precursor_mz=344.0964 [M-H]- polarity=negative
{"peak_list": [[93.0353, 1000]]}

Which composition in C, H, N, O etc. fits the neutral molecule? C18H19NO4S. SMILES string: O=C(CCCOc1ccccc1)NC1CS(=O)(=O)c2ccccc21. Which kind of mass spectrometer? Bruker timsTOF Pro 2. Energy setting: stepped 20/40/60 eV. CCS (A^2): 182.7.
